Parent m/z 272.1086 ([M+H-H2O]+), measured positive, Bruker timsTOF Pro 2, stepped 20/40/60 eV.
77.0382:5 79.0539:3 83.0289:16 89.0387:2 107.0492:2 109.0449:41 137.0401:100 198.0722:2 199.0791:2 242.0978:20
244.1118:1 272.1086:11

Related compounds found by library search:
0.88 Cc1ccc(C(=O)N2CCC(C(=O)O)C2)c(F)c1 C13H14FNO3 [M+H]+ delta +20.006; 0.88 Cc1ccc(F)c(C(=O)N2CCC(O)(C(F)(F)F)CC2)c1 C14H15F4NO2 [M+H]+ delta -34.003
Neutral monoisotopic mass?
289.1114
Suggest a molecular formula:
C16H16FNO3
Which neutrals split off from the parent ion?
CH2O (formaldehyde) to 242.0978
RDB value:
9
Resolved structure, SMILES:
COc1ccc(NC(=O)c2cccc(C)c2F)cc1CO
